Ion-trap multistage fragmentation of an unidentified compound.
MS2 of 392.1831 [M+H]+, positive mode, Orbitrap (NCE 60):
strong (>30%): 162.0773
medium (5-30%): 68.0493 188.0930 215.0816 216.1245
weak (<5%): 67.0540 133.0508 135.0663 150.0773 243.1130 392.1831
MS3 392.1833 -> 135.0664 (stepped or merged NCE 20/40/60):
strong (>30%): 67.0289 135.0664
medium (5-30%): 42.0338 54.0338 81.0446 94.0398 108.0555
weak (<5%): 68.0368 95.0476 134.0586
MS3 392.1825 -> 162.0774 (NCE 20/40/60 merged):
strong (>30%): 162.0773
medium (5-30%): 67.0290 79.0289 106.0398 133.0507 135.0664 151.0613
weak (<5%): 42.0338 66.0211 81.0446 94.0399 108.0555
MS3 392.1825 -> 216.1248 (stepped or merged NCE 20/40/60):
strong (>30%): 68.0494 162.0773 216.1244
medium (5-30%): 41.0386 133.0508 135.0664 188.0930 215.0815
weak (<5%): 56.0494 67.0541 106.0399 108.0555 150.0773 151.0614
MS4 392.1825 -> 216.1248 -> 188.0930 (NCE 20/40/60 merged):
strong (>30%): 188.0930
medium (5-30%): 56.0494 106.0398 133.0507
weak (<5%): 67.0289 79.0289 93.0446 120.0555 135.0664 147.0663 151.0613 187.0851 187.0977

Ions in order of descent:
C20H22N7O2+ -(C14H15N3O2)-> C6H7N4+
C20H22N7O2+ -(C13H14N2O2)-> C7H8N5+
C20H22N7O2+ -(C9H8N2O2)-> C11H14N5+ -(C2H4)-> C9H10N5+
formula	C20H21N7O2
smiles	Cn1cnc2ncnc(N3CCC(N4CC(=O)N(c5ccccc5)C4=O)CC3)c21
name	1-[1-(7-methyl-7H-purin-6-yl)piperidin-4-yl]-3-phenylimidazolidine-2,4-dione
